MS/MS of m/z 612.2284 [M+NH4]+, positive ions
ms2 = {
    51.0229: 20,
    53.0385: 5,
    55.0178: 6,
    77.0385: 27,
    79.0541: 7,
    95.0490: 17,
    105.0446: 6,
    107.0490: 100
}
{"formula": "C28H34O14", "smiles": "O=C(C=Cc1ccc(OC2OC(CO)C(O)C(O)C2O)cc1)OCc1ccc(OC2OC(CO)C(O)C(O)C2O)cc1", "name": "Shancigusin I", "instrument": "Orbitrap ID-X, MSn scans merged into one pseudo-MS2", "collision_energy": "NCE 15/20/40/60 merged"}
